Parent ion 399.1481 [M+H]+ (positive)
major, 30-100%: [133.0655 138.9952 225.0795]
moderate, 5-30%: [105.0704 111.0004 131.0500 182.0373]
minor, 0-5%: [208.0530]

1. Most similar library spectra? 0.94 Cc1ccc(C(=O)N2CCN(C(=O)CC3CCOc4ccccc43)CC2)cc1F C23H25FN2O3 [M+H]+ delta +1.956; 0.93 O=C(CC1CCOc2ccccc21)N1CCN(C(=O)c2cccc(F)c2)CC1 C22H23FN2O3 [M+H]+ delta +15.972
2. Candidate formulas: C15H29Cl2N4O2P (+0.8 ppm), C22H23ClN2O3 (+2.8 ppm), C12H21ClF2N8O3 (+3.8 ppm), C25H19FN2O2 (-5.6 ppm), C15H28FN2O5PS (-8.1 ppm); 148 CHNOPSFCl formulas within 10 ppm
3. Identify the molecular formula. C22H23ClN2O3
4. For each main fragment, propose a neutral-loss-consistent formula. 225.0795 C11H14ClN2O+, 208.0530 C11H11ClNO+, 182.0373 C9H9ClNO+, 138.9952 C7H4ClO+, 133.0655 C9H9O+, 131.0500 C9H7O+, 111.0004 C6H4Cl+, 105.0704 C8H9+
5. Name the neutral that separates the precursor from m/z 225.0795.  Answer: C11H10O2
6. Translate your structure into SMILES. O=C(CC1CCOc2ccccc21)N1CCN(C(=O)c2cccc(Cl)c2)CC1
7. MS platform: Bruker timsTOF Pro 2
8. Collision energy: 40 eV
9. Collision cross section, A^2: 195.7
